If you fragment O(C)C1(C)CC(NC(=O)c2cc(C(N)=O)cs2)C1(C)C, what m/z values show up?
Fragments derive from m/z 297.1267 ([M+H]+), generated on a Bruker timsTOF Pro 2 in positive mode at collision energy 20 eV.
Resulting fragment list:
93.0711 4 C7H9+
95.0865 100 C7H11+
127.1126 58 C8H15O+
153.9963 22 C6H4NO2S+
171.0225 12 C6H7N2O2S+
265.1023 10 C13H17N2O2S+
297.1274 65 C14H21N2O3S+
CCS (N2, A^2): 175.8
